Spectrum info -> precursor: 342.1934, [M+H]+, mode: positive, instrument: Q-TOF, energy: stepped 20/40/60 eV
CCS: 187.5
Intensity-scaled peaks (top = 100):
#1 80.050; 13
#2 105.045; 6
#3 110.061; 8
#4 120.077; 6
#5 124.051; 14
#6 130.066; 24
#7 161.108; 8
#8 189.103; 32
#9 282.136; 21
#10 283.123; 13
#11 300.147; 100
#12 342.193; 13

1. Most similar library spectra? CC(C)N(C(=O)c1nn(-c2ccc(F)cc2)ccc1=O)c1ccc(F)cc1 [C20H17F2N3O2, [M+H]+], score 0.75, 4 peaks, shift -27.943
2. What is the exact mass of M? 341.1852
3. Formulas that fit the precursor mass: C17H28ClN3O2 (-2.6 ppm), C18H23N5O2 (+2.8 ppm), C18H31NOS2 (+4.2 ppm), C16H22F3N5 (+9.9 ppm); 32 CHNOPSFCl formulas within 10 ppm
4. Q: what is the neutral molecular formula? C18H23N5O2
5. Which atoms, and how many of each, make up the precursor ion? C18H24N5O2+
6. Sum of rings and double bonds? 10
7. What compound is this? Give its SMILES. CC(C)Oc1nccnc1NCC1CC(=O)N(C)C1c1ccncc1
